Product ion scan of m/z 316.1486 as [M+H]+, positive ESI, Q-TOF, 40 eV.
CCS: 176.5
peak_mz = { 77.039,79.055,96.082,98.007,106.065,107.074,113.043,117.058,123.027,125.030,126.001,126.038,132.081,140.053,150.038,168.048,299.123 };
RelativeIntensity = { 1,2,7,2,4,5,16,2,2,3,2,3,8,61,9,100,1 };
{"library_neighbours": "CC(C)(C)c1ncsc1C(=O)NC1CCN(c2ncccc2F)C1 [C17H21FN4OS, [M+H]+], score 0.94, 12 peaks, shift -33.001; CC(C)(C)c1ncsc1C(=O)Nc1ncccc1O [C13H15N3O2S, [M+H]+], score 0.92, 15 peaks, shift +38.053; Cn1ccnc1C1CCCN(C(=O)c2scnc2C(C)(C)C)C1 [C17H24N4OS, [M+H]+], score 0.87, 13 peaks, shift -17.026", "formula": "C17H21N3OS", "fragments": "168.048 C8H10NOS+; 150.038 C8H8NS+; 140.053 C7H10NS+", "smiles": "CC(C)(C)c1ncsc1C(=O)N1c2ccccc2CC1CN"}
